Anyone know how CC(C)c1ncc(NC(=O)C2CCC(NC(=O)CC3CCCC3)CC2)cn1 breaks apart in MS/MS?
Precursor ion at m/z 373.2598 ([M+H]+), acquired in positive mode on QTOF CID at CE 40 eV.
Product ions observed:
81.0704	7	C6H9+
83.0861	37	C6H11+
123.0793	3	C8H11O+
126.0918	100	C7H12NO+
136.0877	2	C7H10N3+
138.1029	86	C7H12N3+
164.0823	28	C8H10N3O+
218.1656	3	C13H20N3+
228.1501	4	C14H18N3+
245.1767	8	C14H21N4+
246.1607	87	C14H20N3O+
263.1873	22	C14H23N4O+
